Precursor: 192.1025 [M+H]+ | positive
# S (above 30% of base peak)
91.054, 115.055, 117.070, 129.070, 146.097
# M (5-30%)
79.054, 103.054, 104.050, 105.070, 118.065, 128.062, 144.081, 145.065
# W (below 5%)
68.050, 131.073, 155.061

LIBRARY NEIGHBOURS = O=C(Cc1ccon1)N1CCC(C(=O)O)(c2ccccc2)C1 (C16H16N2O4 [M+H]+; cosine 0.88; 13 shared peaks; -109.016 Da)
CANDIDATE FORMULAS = C8H14FNO3 (-2.9 ppm), C11H13NO2 (+3.1 ppm)
FORMULA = C11H13NO2
FRAGMENTS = 146.097 C10H12N+, 129.070 C10H9+, 128.062 C10H8+, 117.070 C9H9+, 115.055 C9H7+, 105.070 C8H9+, 103.054 C8H7+, 91.054 C7H7+
SMILES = O=C(O)C1NCCC1c1ccccc1
NAME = 3-phenylpyrrolidine-2-carboxylic Acid
INSTRUMENT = Orbitrap ID-X
COLLISION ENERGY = NCE 60%
